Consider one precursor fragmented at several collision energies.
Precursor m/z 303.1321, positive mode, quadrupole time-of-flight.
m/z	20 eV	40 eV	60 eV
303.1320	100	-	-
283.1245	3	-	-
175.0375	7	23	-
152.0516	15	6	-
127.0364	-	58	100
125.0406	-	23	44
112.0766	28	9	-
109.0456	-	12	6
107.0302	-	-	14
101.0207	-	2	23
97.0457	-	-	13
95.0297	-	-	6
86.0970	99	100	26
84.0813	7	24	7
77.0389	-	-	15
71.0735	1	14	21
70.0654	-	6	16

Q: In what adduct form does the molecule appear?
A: [M+H]+
Q: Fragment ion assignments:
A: 175.0375 C8H6F3O+; 112.0766 C6H10NO+; 86.0970 C5H12N+; 84.0813 C5H10N+; 77.0389 C6H5+; 71.0735 C4H9N+; 70.0654 C4H8N+
Q: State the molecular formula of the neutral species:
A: C14H17F3N2O2
Q: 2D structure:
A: C=C(C)CN(C)C(=O)NCc1c(F)cccc1OC(F)F
